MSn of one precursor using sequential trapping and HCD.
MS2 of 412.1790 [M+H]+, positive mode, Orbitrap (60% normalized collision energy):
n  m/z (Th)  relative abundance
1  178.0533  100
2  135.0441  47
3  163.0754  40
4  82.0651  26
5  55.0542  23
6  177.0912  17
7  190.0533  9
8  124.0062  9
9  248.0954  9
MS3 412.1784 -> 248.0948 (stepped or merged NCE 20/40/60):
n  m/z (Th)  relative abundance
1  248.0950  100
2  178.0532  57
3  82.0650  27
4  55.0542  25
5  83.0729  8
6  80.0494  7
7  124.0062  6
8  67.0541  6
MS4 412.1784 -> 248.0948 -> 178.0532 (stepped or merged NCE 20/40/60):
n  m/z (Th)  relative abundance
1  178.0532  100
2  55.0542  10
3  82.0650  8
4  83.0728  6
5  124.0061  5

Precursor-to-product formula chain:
C20H30NO6S+ -(C10H12O2)-> C10H18NO4S+ -(C4H6O)-> C6H12NO3S+
Which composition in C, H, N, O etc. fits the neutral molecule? C20H29NO6S
Best-matching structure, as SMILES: COC(=O)C1CCN(S(=O)(=O)CCCOc2cccc3c2OC(C)(C)C3)CC1
